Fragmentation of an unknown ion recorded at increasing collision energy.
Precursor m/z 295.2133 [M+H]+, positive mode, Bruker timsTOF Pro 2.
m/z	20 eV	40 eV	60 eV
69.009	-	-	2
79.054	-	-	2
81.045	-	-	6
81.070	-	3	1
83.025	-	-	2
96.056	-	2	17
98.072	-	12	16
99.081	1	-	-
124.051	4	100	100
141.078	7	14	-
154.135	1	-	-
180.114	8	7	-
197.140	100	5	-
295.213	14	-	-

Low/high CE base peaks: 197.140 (C9H17N4O+) / 124.051 (C5H6N3O+).
Question: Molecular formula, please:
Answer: C15H26N4O2
Question: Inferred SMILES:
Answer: c1(NC(=O)NC2(C)CCOCC2)cc(C)n(C(C)CC)n1
